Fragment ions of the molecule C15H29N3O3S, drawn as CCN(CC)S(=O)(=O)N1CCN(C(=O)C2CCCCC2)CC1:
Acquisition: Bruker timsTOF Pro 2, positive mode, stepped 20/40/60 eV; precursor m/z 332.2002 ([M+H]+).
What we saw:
big peaks (above 30% of base peak) | 83.0859 222.1277 332.2007
mid-size peaks (5-30%) | 74.0968 85.0762 111.0813 149.0389 224.1249
